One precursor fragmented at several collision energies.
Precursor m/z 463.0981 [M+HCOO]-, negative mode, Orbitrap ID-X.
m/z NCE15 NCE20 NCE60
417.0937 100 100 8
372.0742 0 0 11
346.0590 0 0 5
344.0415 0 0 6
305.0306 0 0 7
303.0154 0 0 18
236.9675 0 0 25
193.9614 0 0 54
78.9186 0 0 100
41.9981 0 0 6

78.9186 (Br-) becomes the base peak at high energy, while 417.0937 (C19H22BrN4O2-) holds that role at low energy.
Fragmentation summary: 417.0937 C19H22BrN4O2-; 372.0742 C18H19BrN3O-; 236.9675 C9H6BrN2O-; 193.9614 C8H5BrN-; 78.9186 Br-
Candidate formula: C19H23BrN4O2
SMILES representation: NC(=O)C1CCCN1C1CCN(C(=O)c2cc3c(Br)cccc3[nH]2)CC1
Known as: 1-[1-(4-bromo-1H-indole-2-carbonyl)piperidin-4-yl]pyrrolidine-2-carboxamide
